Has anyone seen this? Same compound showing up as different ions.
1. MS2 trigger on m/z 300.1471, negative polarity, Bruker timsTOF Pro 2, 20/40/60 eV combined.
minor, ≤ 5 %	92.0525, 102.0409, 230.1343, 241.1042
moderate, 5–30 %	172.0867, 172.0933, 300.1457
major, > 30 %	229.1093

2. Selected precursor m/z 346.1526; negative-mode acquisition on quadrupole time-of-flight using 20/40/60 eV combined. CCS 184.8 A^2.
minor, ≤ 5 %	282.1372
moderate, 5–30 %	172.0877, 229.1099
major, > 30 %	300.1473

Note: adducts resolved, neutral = 301.1544 from 300.1471 as [M-H]-; 301.1544 from 346.1526 as [M+HCOO]-.
Q: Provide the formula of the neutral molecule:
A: C15H19N5O2
Q: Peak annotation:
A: from the [M+HCOO]- precursor, 300.1473 C15H18N5O2-; 229.1099 C12H13N4O-; 172.0877 C10H10N3-
Q: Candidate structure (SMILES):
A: CN(CCC(N)=O)C(=O)c1cccc(Nc2cnn(C)c2)c1
